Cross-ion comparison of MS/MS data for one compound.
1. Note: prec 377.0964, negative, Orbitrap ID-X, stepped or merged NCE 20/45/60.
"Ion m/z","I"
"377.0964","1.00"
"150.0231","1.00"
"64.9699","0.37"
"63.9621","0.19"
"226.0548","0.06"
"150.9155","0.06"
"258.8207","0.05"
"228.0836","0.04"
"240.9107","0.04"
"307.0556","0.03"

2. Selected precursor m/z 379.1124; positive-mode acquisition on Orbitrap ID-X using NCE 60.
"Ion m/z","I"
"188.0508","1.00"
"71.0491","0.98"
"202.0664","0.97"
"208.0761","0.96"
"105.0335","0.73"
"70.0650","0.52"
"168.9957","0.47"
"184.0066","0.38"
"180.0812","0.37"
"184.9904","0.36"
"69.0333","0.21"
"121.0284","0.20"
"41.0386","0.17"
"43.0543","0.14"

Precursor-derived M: 378.1037 from 377.0964 as [M-H]-, 378.1051 from 379.1124 as [M+H]+.
Q: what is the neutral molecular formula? C18H19FN2O4S. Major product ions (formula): from the [M-H]- precursor, 228.0836 C14H11FNO-, 226.0548 C10H12NO3S-, 150.0231 C4H8NO3S-, 64.9699 HO2S-, 63.9621 O2S-. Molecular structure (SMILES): Cc1cc(NC(=O)c2cccc(S(=O)(=O)NC3CCOC3)c2)ccc1F.
